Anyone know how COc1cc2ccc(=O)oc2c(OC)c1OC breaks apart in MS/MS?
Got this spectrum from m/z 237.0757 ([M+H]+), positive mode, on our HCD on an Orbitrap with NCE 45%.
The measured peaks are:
147.044 31
148.052 49
151.039 17
161.023 8
163.039 12
165.054 10
166.062 9
175.039 17
176.047 100
178.062 22
179.034 19
191.034 14
193.049 53
194.057 9
203.034 12
204.042 10
207.029 79
221.045 10
222.053 22
237.076 14
